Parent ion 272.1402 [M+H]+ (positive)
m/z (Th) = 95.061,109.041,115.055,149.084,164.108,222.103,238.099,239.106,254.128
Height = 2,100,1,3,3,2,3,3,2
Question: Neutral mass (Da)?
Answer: 271.1321
Question: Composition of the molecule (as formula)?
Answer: C15H17N3O2
Question: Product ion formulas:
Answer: 149.084 C9H11NO+, 109.041 C5H5N2O+
Question: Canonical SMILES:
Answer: c1(C(=O)Nc2c(OC)ccc3c2CCC3)cc(C)n[nH]1
Question: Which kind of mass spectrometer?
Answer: Bruker timsTOF Pro 2
Question: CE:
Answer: 40 eV
Question: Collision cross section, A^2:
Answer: 161.5
